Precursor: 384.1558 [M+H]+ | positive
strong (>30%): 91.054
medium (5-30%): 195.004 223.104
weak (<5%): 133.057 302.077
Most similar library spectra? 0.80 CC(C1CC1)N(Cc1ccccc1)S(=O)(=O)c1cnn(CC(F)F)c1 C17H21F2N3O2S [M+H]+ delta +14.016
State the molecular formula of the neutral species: C18H23F2N3O2S
What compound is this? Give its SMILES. O=S(=O)(c1cnn(CC(F)F)c1)N(Cc1ccccc1)C1CCCCC1
Instrument: Bruker timsTOF Pro 2
CE: 40 eV
CCS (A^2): 190.9
